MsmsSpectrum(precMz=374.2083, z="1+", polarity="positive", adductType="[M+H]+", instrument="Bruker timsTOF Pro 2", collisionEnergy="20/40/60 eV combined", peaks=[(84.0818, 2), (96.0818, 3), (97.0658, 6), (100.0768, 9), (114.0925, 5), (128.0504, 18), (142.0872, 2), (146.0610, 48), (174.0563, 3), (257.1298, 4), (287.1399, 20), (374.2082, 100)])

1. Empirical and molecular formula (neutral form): C20H27N3O4
2. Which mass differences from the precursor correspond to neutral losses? C4H9NO (morpholine) to 287.1399
3. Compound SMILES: O=C(CC1C(=O)Nc2ccccc21)NCC(C1CCOC1)N1CCOCC1
